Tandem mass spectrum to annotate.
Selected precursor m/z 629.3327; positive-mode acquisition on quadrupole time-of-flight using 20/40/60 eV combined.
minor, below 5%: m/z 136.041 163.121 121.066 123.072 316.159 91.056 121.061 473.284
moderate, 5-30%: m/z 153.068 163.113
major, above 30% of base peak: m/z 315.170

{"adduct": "[2M+H]+", "formula": "C18H22N2O3", "smiles": "COc1ccccc1CC(C)(C)NC(=O)c1ccc(=O)n(C)c1", "name": "N-[1-(2-methoxyphenyl)-2-methylpropan-2-yl]-1-methyl-6-oxo-1,6-dihydropyridine-3-carboxamide"}
